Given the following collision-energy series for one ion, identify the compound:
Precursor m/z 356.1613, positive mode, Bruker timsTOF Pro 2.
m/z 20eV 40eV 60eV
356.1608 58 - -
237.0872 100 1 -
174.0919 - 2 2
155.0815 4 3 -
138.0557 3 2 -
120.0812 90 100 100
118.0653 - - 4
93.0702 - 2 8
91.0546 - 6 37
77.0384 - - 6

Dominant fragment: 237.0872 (C11H13N2O4+) at low energy, 120.0812 (C8H10N+) at high energy.
Q: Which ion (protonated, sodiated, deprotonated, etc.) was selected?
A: [M+H]+
Q: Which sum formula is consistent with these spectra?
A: C19H21N3O4
Q: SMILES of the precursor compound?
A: Cc1ccc(N2CC(C(=O)N3CC(c4cc(CO)on4)C3)CC2=O)cc1
